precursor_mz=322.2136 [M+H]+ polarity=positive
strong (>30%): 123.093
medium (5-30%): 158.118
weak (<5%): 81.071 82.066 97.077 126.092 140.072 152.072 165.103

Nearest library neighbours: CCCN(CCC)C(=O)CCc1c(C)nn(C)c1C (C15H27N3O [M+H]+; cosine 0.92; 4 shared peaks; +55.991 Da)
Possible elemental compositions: C17H27N3O3 (+3.4 ppm), C15H24FN7 (-4.4 ppm), C17H27F4N (-5.1 ppm), C14H31N3O3S (-7.1 ppm); 15 CHNOPSFCl formulas within 10 ppm
Neutral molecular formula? C17H27N3O3
Top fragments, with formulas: 158.118 C8H16NO2+; 126.092 C7H12NO+; 123.093 C7H11N2+; 82.066 C5H8N+
If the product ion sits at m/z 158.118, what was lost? C9H12N2O
Key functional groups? ester, amide, methoxy, piperidine, pyrazole
Top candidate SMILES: COC(=O)CC1CCN(C(=O)CC(C)c2c(C)n[nH]c2C)CC1
Compound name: methyl 2-{1-[3-(3,5-dimethyl-1H-pyrazol-4-yl)butanoyl]piperidin-4-yl}acetate
Which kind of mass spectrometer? Bruker timsTOF Pro 2
CE: 40 eV
Collision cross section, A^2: 169.9
